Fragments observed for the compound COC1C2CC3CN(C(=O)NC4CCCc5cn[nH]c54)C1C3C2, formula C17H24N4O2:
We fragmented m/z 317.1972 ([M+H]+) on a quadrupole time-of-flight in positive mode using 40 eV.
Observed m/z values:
68.050; 6 [C4H6N+]
93.070; 3 [C7H9+]
94.066; 9 [C6H8N+]
105.070; 11 [C8H9+]
121.077; 100 [C7H9N2+]
122.097; 41 [C8H12N+]
126.055; 3
148.076; 3 [C9H10NO+]
154.123; 16 [C9H16NO+]
165.103; 21 [C9H13N2O+]
180.103; 11 [C10H14NO2+]
197.129; 6 [C10H17N2O2+]
